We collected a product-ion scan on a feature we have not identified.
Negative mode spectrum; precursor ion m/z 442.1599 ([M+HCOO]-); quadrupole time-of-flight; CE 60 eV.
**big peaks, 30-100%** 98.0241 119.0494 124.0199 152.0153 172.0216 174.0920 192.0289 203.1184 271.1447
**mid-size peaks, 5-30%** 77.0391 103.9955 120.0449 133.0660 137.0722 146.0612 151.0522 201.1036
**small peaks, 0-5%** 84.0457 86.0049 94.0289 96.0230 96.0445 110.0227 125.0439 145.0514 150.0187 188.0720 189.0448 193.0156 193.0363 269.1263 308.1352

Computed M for [M+HCOO]-: 442.1599 - 44.9982 = 397.1617
Only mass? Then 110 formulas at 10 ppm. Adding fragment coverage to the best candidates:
C20H26F2NO3P -0.4 ppm, 100%
C19H22F3N3O3 +0.9 ppm, 100%
C15H21F2N9S +2.1 ppm, 100%
Fragment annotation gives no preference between C19H22F3N3O3 and C15H21F2N9S; C19H22F3N3O3 is the formula (+0.9 ppm, RDBE 9).
Main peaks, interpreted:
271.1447 C16H19N2O2-, loss of C4H4F3NO3
203.1184 C12H15N2O-, loss of C8H8F3NO4
172.0216 C7H4F2NO2-, loss of C13H19FN2O3
119.0494 C8H7O-, loss of C12H16F3N3O4
98.0241 C4H4NO2-, loss of C16H19F3N2O3
What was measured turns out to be O=C(NC1CCN(C(=O)C2CC(=O)N(CC(F)(F)F)C2)CC1)c1ccccc1, i.e. C19H22F3N3O3.
